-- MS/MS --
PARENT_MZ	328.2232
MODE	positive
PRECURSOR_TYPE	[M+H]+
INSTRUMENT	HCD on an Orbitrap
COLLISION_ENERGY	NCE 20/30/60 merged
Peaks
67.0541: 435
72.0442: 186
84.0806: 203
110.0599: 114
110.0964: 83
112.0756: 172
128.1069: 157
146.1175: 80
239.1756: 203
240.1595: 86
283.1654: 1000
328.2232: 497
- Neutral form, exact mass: 327.2158
- Formulas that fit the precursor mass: C16H29N3O4 (+0.4 ppm), C13H30FN3O5 (-3.1 ppm), C19H28F3N (-4.5 ppm), C17H30FN3S (+4.5 ppm); 9 CHNOPSFCl formulas within 5 ppm
- MolecularFormula: C16H29N3O4
- PRECURSOR_FORMULA: C16H30N3O4+
- Exercise: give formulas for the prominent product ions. 283.1654 C14H23N2O4+; 239.1756 C13H23N2O2+; 128.1069 C7H14NO+; 112.0756 C6H10NO+; 110.0599 C6H8NO+; 84.0806 C5H10N+; 72.0442 C3H6NO+; 67.0541 C5H7+
- What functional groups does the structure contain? amide; alcohol; urea; piperidine; morpholine
- What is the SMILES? N1(C(=O)N(C)C)CCC(C(=O)N2CC(CO)OC(C)(C)C2)CC1
